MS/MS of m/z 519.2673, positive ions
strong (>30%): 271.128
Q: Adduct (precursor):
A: [2M+Na]+
Q: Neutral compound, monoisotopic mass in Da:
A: 248.1386
Q: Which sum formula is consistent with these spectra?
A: C11H16N6O
Q: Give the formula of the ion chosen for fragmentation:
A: C22H32N12NaO2+
Q: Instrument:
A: Bruker timsTOF Pro 2
Q: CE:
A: 20/40/60 eV combined
Q: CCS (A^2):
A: 240.9
